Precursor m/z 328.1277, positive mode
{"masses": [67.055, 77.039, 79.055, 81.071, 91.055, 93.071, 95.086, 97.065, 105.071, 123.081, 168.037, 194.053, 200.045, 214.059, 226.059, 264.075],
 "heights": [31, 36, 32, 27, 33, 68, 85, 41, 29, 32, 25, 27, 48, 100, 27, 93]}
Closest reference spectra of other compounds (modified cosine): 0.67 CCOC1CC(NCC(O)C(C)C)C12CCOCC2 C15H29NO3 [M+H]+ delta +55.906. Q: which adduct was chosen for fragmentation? [M+H]+. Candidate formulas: C11H18N7O3P (-1.4 ppm), C15H16F3N3O2 (+2.9 ppm), C12H23ClFN3O2S (+6.3 ppm); 52 CHNOPSFCl formulas within 10 ppm. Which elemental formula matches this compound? C15H16F3N3O2. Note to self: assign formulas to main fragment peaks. 264.075 C13H9F3N3+; 214.059 C9H7F3N3+; 97.065 C6H9O+; 95.086 C7H11+; 67.055 C5H7+. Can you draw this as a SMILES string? N#Cc1ccc(C(F)(F)F)nc1NC1CCOC2(CCOC2)C1. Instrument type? Bruker timsTOF Pro 2. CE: 40 eV. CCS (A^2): 168.4.
